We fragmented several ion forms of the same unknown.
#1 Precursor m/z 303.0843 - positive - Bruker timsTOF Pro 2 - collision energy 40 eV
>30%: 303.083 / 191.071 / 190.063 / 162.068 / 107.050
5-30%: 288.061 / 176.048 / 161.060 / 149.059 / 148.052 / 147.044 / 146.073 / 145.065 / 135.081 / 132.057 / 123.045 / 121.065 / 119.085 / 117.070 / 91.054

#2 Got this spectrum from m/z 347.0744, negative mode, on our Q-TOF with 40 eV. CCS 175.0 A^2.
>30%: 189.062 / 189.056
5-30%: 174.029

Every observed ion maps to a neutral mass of 302.0770 from 303.0843 as [M+H]+, 302.0762 from 347.0744 as [M+HCOO]-.
{"formula": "C14H13F3O4", "fragments": "from the [M+H]+ precursor, 191.071 C11H11O3+, 162.068 C10H10O2+, 145.065 C10H9O+, 132.057 C9H8O+, 117.070 C9H9+", "smiles": "CCc1cc(=O)oc2cc(OCC(O)C(F)(F)F)ccc12"}
